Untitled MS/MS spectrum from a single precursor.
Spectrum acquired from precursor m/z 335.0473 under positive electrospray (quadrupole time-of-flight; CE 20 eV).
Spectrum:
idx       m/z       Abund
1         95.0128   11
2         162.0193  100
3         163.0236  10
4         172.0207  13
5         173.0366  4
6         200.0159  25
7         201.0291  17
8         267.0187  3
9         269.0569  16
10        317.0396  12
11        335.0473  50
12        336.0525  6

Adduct [M+H]+ -> M = 335.0473 - 1.0073 = 334.0400 Da
Mass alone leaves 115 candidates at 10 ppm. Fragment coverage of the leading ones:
C15H8F2N2O5 -0.3 ppm, 96%
C13H10F4N2O2S +0.3 ppm, 97%
C9H9F2N6O4P +2.8 ppm, 92%
C10H11F5N2O3S -3.1 ppm, 96%
Candidate C15H8F2N2O5 preferred (-0.3 ppm, RDBE 12); candidates such as C13H10F4N2O2S achieve the same coverage only with more heteroatom kinds.
Key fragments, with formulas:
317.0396 C15H7F2N2O4+, loss of water (H2O)
269.0569 C14H9N2O4+, loss of CF2O
201.0291 C10H5N2O3+, loss of C5H4F2O2
200.0159 C8H4F2NO3+, loss of C7H5NO2
172.0207 C7H4F2NO2+, loss of C8H5NO3
The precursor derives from N-(2,2-difluoro-1,3-dioxaindan-5-yl)-5-(furan-2-yl)-1,2-oxazole-3-carboxamide (C15H8F2N2O5), SMILES O=C(Nc1ccc2c(c1)OC(F)(F)O2)c1cc(-c2ccco2)on1.
